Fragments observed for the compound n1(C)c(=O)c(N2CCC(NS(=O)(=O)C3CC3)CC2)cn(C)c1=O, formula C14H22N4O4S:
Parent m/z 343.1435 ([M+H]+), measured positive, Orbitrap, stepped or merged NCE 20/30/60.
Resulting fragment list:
42.0337	45
55.0539	27
83.0600	78
166.0611	24
168.0766	999
222.1236	226
343.1428	284
